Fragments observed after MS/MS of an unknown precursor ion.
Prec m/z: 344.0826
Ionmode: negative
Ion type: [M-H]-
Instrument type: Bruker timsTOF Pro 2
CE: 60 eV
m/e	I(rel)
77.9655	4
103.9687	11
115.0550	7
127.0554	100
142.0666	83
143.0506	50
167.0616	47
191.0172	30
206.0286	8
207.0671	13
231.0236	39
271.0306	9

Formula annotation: C15H15N5O3S
SMILES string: CNC(=O)Cn1cnc(NS(=O)(=O)c2ccc3ccccc3c2)n1
